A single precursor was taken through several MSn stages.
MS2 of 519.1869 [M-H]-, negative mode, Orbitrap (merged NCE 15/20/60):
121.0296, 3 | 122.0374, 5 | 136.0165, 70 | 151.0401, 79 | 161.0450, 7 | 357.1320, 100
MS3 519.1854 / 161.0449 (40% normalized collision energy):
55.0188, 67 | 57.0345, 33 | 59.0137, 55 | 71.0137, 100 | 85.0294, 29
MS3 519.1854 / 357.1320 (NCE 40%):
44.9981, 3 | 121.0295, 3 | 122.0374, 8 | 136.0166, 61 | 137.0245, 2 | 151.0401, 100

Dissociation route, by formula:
C26H31O11-, minus C20H22O6 gives C6H9O5-
C26H31O11-, minus C6H10O5 gives C20H21O6-
What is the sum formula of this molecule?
C26H32O11
What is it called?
Symplocosin
Annotated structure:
COc1cc(C2OCC3C(c4ccc(OC5OC(CO)C(O)C(O)C5O)c(OC)c4)OCC23)ccc1O
